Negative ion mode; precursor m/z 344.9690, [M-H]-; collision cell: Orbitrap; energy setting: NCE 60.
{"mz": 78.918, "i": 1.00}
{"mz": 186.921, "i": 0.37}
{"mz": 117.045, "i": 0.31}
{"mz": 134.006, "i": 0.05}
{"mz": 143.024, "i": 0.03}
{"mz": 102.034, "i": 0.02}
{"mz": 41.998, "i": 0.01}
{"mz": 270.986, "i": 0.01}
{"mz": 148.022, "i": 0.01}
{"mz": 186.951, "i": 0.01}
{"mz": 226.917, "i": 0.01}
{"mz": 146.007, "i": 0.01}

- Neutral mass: 345.9775
- From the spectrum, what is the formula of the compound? C15H11BrN2OS
- Formula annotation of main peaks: 186.921 C6H4BrS-; 134.006 C7H4NS-; 117.045 C7H5N2-; 78.918 Br-
- Functional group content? amide, nitrile, thioether, benzene ring, aryl bromide
- Putative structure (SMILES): N#Cc1ccc(NC(=O)CSc2ccc(Br)cc2)cc1
- Compound: 2-[(4-bromophenyl)sulfanyl]-N-(4-cyanophenyl)acetamide
